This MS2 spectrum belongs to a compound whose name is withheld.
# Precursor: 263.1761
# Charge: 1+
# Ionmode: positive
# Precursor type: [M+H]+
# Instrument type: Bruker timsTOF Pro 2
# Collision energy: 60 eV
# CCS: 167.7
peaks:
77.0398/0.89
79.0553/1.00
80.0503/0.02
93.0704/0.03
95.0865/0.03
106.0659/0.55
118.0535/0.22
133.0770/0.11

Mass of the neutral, [M+H]+ basis: 263.1761 - 1.0073 = 262.1688 Da
Even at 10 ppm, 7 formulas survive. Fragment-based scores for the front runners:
C8H22N8S 0.0 ppm, 38%
C12H23FN2O3 -1.7 ppm, 32%
C15H22N2O2 +2.7 ppm, 100%
C8H19FN8O +8.5 ppm, 77%
Fragments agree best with C15H22N2O2, which has 6 rings plus double bonds and a +2.7 ppm error.
Diagnostic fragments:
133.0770 C8H9N2+, loss of C7H14O2
118.0535 C7H6N2+, loss of C8H17O2
106.0659 C7H8N+, loss of C8H15NO2
95.0865 C7H11+, loss of C8H12N2O2
93.0704 C7H9+, loss of C8H14N2O2
79.0553 C6H7+, loss of C9H16N2O2
77.0398 C6H5+, loss of C9H18N2O2
Substructures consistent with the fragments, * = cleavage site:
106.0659 *c1cccc(CC)n1
95.0865 *CC(*)C1CCCC1
93.0704 *CC(*)C1CCCC1
79.0553 *C(*)C1CCCC1
Structure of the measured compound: N-(1-cyclopentyl-2-hydroxyethyl)-6-ethylpyridine-2-carboxamide, C15H22N2O2, N(C(=O)c1cccc(CC)n1)C(CO)C1CCCC1.
